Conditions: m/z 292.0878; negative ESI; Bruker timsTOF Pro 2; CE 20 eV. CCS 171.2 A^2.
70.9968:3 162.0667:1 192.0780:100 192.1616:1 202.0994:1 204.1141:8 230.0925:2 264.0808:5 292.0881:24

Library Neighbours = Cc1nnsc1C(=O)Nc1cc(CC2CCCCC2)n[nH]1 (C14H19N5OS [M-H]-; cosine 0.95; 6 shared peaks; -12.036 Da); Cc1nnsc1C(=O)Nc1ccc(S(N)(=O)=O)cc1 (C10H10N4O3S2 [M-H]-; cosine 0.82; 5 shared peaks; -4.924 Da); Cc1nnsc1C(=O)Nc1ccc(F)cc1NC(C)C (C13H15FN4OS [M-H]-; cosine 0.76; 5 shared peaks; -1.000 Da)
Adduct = [M-H]-
Neutral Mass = 293.0946
Formula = C12H15N5O2S
Fragments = 192.0780 C9H10N3O2-
Smiles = Cc1nnsc1C(=O)Nc1cc(C2CCOCC2)[nH]n1
